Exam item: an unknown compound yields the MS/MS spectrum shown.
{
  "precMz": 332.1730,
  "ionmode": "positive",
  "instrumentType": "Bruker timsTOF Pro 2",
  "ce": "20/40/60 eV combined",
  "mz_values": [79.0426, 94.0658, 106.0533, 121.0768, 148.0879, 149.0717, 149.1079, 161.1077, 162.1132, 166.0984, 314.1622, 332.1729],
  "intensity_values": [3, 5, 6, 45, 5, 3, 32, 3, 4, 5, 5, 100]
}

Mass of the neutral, [M+H]+ basis: 332.1730 - 1.0073 = 331.1657 Da
A 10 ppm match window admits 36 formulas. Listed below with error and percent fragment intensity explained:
C14H26N3O4P -1.1 ppm, 96%
C16H21N5O3 +3.9 ppm, 97%
C10H22N9O2P +7.0 ppm, 96%
Chosen: C16H21N5O3. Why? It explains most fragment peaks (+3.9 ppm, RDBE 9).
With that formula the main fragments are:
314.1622 C16H20N5O2+, loss of water (H2O)
166.0984 C8H12N3O+, loss of C8H10N2O2
149.1079 C9H13N2+, loss of C7H9N3O3
121.0768 C7H9N2+, loss of C9H13N3O3
106.0533 C6H6N2+, loss of C10H16N3O3
Assigned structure CN(C)c1ccnc(C(=O)NC2COCC2Oc2cnn(C)c2)c1; molecular formula C16H21N5O3.
